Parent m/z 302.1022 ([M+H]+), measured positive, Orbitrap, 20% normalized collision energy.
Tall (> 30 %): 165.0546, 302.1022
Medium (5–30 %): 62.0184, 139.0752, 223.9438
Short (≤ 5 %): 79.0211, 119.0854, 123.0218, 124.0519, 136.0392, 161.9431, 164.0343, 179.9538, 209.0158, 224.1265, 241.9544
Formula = C16H15NO5
Groups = amide; methoxy; benzene ring
Smiles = COc1cc(OC)cc(C(=O)Nc2ccc3c(c2)OCO3)c1
